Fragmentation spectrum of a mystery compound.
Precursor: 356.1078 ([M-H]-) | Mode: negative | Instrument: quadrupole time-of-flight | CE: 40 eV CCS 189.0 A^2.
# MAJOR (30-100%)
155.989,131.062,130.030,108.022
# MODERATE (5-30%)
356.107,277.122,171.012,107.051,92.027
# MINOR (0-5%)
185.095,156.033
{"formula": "C18H19N3O3S", "smiles": "COc1ccc(S(=O)(=O)Nc2cc(C)nn2-c2ccc(C)cc2)cc1"}
